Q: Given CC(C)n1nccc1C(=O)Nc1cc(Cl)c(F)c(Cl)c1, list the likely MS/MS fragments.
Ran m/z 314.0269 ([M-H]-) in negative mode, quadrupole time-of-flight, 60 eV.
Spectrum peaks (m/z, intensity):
peak_list = [(67.0306, 100, "C3H3N2-"), (177.9639, 45, "C6H3Cl2FN-"), (82.0661, 33), (201.9631, 16), (165.9867, 10), (65.0147, 7, "C3HN2-"), (203.9404, 6), (157.0196, 4), (164.0277, 4)]
